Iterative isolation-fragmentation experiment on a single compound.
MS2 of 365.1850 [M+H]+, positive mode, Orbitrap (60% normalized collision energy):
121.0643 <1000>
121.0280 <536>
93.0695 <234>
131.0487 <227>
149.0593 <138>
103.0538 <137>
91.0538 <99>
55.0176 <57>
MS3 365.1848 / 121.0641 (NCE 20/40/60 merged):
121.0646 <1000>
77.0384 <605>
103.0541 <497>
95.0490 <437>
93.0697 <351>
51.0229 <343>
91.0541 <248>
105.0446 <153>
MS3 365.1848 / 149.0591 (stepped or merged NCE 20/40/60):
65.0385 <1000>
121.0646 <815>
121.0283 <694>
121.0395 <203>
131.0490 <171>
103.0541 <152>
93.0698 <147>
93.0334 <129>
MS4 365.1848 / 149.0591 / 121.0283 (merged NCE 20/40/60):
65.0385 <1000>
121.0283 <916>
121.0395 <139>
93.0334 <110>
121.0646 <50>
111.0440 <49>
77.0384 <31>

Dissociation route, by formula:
C22H25N2O3+, minus C14H16N2O2 gives C8H9O+
C22H25N2O3+, minus C13H16N2O gives C9H9O2+, minus C2H4 gives C7H5O2+
1. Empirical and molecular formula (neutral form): C22H24N2O3
2. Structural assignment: C1CC1C(=O)N1CCCc2cc(NC(=O)c3ccccc3OCC)ccc21
